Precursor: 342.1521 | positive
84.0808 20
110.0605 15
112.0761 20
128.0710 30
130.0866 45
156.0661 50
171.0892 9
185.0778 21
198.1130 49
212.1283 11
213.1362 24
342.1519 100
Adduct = [M+H]+
Candidate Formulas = C10H21F2N7O2S (+0.8 ppm), C17H21F2NO4 (+2.8 ppm), C7H20ClF4N9 (-5.3 ppm), C16H19N7S (+7.5 ppm); 49 CHNOPSFCl formulas within 10 ppm
Formula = C17H21F2NO4
Fragments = 198.1130 C10H16NO3+; 156.0661 C7H10NO3+; 130.0866 C6H12NO2+
Smiles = CC(C)C(Oc1ccc(F)cc1F)C(=O)N1CCC(C(=O)O)CC1
Instrument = Bruker timsTOF Pro 2
Collision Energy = 20/40/60 eV combined
Ccs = 175.4
